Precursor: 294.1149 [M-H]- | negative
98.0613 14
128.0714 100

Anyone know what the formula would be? C15H18FNO4. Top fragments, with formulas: 128.0714 C6H10NO2-; 98.0613 C5H8NO-. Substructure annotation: carboxylic acid, amide, benzene ring, aryl fluoride. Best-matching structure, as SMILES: O=C(NCC(C(=O)O)c1ccc(F)cc1)C1CCCOC1. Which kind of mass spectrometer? Bruker timsTOF Pro 2. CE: 40 eV. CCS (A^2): 171.3.
